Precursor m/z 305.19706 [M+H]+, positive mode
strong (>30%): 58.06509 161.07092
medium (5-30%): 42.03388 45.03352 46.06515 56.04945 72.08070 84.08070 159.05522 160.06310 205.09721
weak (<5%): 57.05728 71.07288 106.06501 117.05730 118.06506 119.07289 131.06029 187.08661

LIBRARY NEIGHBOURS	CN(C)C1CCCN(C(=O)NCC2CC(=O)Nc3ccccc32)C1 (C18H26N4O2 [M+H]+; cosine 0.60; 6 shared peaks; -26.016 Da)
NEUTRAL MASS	304.1899
CANDIDATE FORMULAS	C16H24N4O2 (-0.5 ppm), C16H32OS2 (+1.1 ppm), C15H28O6 (+3.9 ppm), C13H25FN4O3 (-4.2 ppm); 8 CHNOPSFCl formulas within 5 ppm
FORMULA	C16H24N4O2
RDBE	7
SMILES	O=C(Nc1cccc(N2CCOCC2)c1)N1CC(N(C)C)C1
INSTRUMENT	Orbitrap ID-X
COLLISION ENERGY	NCE 60%
